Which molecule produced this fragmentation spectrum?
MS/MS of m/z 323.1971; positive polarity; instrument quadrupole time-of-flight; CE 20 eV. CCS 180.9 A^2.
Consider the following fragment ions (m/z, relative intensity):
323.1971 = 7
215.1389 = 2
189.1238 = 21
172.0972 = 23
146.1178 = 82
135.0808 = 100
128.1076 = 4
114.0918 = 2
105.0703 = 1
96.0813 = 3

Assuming [M+H]+, what neutral mass results? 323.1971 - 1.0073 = 322.1898 Da.
Formula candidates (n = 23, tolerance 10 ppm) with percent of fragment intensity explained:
C17H26N2O4 +1.8 ppm, 100%
C14H27FN2O5 -1.8 ppm, 57%
C11H27N6O3P +5.0 ppm, 57%
C10H23FN8O3 +6.5 ppm, 57%
On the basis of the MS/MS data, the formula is C17H26N2O4 (+1.8 ppm; 6 rings and double bonds).
Main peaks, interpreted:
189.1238 C8H17N2O3+, loss of C9H10O
172.0972 C8H14NO3+, loss of C9H13NO
146.1178 C7H16NO2+, loss of C10H11NO2
135.0808 C9H11O+, loss of C8H16N2O3
128.1076 C7H14NO+, loss of C10H13NO3
Matched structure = 2-(hydroxymethyl)-4-methoxy-N-[1-(4-methoxyphenyl)ethyl]-2-methylpyrrolidine-1-carboxamide, C17H26N2O4, C1C(OC)CC(C)(CO)N1C(=O)NC(C)c1ccc(OC)cc1
